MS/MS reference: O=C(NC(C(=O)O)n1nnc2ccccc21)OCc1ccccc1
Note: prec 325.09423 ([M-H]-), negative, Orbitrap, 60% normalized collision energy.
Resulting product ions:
HIGH [>30%]: 41.99799 [CNO-], 118.04037. MID [5-30%]: 107.04958 [C7H7O-].
